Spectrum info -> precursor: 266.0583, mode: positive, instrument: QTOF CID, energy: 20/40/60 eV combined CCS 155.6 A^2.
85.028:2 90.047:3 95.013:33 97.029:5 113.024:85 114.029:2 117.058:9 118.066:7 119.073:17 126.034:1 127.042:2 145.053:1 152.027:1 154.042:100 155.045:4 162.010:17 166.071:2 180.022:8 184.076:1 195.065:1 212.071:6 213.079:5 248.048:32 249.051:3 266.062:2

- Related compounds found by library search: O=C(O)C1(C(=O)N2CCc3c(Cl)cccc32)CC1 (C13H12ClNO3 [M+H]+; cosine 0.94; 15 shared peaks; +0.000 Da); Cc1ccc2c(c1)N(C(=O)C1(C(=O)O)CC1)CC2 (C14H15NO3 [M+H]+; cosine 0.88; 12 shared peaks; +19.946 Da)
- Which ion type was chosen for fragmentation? [M+H]+
- Monoisotopic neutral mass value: 265.0506
- Which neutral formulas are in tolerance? C13H12ClNO3 (+1.7 ppm), C8H15ClF3NOS (-1.8 ppm), C11H14ClF2NS (+2.5 ppm), C11H11N3O3S (-4.1 ppm), C11H8FN3O4 (+4.3 ppm); 33 CHNOPSFCl formulas within 10 ppm
- Molecular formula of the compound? C13H12ClNO3
- If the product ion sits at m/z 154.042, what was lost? C5H4O3
- Sum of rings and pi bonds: 8
- Functional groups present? carboxylic acid, amide, benzene ring, aryl chloride
- Name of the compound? 1-(6-chloro-2,3-dihydro-1H-indole-1-carbonyl)cyclopropane-1-carboxylic acid
- Enter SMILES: O=C(O)C1(C(=O)N2CCc3ccc(Cl)cc32)CC1
